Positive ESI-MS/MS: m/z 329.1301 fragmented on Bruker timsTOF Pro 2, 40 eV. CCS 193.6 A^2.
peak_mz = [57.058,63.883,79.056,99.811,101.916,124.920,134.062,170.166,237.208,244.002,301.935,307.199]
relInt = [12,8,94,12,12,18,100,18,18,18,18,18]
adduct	[M+H]+
formula	C18H17FN2O3
smiles	c1cc(O)c(C(=O)Nc2cc(C(=O)NC3CC3)ccc2C)c(F)c1
